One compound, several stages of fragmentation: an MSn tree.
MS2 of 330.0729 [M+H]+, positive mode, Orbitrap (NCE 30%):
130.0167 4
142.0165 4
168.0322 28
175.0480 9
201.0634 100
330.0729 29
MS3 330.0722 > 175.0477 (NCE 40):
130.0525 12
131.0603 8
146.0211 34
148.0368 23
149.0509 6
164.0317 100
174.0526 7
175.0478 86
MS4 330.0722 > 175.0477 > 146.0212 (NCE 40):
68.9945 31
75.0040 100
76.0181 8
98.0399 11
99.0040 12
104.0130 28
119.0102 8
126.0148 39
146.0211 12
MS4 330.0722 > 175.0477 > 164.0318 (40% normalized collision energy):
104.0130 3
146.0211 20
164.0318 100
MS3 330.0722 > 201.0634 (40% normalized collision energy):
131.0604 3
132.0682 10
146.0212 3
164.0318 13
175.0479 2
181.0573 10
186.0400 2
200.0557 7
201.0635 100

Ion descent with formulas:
C13H12ClF3N5+ -(C6H6ClN3)-> C7H6F3N2+ -(CH3N)-> C6H3F3N+
C13H12ClF3N5+ -(C4H4ClN3)-> C9H8F3N2+
{"formula": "C13H11ClF3N5", "smiles": "FC(F)(F)c1ccnc(N2CC(Nc3ncc(Cl)cn3)C2)c1"}
